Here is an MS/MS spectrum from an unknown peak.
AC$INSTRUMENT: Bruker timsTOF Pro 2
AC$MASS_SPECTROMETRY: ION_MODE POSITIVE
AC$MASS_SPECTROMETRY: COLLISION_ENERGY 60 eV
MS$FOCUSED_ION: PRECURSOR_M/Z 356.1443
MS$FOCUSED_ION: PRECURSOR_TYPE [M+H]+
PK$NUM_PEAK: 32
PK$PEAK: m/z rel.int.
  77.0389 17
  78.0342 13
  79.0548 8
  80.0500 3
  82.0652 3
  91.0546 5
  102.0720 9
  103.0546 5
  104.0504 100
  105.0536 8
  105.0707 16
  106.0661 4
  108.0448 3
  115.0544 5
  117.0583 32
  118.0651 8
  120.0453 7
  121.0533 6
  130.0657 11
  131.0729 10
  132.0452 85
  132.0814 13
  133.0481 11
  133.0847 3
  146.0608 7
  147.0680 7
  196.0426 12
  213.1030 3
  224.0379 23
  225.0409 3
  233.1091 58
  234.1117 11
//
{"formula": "C16H22FN3O3S", "smiles": "C1CCN(c2cccc(C(=O)N3CC(F)CC3CNC)c2)S1(=O)=O"}
